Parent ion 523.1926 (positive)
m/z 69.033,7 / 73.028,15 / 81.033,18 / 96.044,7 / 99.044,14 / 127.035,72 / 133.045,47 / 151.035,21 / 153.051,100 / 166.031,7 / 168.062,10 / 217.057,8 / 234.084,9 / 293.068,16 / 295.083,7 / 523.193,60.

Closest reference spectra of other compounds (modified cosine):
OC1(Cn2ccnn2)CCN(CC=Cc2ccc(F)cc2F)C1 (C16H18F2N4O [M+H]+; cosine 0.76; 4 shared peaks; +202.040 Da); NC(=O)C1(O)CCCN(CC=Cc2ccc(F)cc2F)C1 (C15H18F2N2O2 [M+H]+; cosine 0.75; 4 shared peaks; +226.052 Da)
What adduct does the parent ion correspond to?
[M+H]+
What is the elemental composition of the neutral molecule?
C23H28F2N6O4S
Note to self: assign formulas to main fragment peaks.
153.051 C9H7F2+, 151.035 C9H5F2+, 133.045 C9H6F+, 127.035 C7H5F2+, 81.033 C5H5O+
Which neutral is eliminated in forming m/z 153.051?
C14H22N6O4S
Structural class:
Organoheterocyclic compounds / Triazolopyrimidines
Propose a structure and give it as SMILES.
CCCSc1nc(NC2CC2c2ccc(F)c(F)c2)c2nnn(C3CC(OCCO)C(O)C3O)c2n1
Q: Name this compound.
Ticagrelor
MS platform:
Orbitrap ID-X
Which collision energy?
merged NCE 20/45/60
